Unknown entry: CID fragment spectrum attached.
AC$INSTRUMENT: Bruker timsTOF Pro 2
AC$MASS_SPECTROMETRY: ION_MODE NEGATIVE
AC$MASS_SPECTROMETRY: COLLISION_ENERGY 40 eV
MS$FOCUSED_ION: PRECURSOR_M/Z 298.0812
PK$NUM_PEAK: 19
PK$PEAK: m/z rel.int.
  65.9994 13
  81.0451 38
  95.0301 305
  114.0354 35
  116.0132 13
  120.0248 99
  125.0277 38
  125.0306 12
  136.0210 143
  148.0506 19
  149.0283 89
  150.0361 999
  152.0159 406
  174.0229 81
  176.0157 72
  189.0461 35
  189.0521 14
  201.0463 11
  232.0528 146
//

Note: [M-H]- assumed; M = 298.0812 + 1.0073 = 299.0885 Da.
Mass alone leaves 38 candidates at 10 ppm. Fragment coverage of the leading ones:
C14H16F2NO2P -0.7 ppm, 98%
C13H12F3N3O2 +1.1 ppm, 99%
C8H13ClF3N7 +3.9 ppm, 91%
C16H11F2N3O +4.9 ppm, 100%
C13H15F2N3OS -6.4 ppm, 96%
Same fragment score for C13H12F3N3O2 and C16H11F2N3O; reported formula C13H12F3N3O2 (error +1.1 ppm, RDBE 8).
Fragments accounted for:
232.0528 C11H7FN3O2-, loss of C2H4F2
152.0159 C7H3FNO2-, loss of C6H8F2N2
150.0361 C8H5FNO-, loss of C5H6F2N2O
136.0210 C7H3FNO-, loss of C6H8F2N2O
95.0301 C6H4F-, loss of C7H7F2N3O2
Rough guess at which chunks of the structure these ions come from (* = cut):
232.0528 *Oc1cc(F)ccc1NC(=O)c1cnn(C)c1
152.0159 *Oc1cc(F)ccc1NC(*)=O
136.0210 *C(=O)Nc1ccc(F)cc1*
95.0301 *c1ccc(F)cc1*
Structure: n1(C)cc(C(=O)Nc2ccc(F)cc2OCC(F)F)cn1 (C13H12F3N3O2).
